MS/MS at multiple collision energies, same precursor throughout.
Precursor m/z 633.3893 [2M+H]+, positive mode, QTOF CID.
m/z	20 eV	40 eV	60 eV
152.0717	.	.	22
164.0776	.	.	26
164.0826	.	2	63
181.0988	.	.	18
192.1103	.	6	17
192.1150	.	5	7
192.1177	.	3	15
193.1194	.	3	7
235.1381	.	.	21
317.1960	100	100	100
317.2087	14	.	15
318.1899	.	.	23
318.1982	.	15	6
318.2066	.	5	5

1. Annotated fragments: 317.1960 C17H25N4O2+, 181.0988 C9H13N2O2+, 164.0826 C8H10N3O+, 152.0717 C8H10NO2+
2. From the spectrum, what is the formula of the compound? C17H24N4O2
3. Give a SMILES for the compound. Cc1n[nH]cc1C1CCN(C(=O)c2cc(C(C)(C)C)on2)CC1
